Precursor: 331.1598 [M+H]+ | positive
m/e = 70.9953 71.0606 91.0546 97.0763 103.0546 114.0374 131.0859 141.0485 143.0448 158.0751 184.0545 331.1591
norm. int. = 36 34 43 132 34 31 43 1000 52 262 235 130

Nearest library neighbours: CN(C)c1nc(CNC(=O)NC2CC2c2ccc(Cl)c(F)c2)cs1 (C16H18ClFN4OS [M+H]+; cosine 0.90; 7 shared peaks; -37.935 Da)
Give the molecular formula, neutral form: C17H22N4OS
Structure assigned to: 1-{[2-(dimethylamino)-1,3-thiazol-4-yl]methyl}-3-[(1-phenylcyclopropyl)methyl]urea
Molecular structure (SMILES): c1ccccc1C1(CNC(=O)NCc2csc(N(C)C)n2)CC1
Instrument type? Bruker timsTOF Pro 2
Energy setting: stepped 20/40/60 eV
Collision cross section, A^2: 175.4
